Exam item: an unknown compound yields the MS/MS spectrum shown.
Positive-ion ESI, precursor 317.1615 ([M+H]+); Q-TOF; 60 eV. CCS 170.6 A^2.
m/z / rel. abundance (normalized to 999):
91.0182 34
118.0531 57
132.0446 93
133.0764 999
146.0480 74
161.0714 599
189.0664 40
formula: C16H20N4O3
smiles: CN(C)c1nc2cc(C(=O)NCCC3CCC(=O)N3)ccc2o1
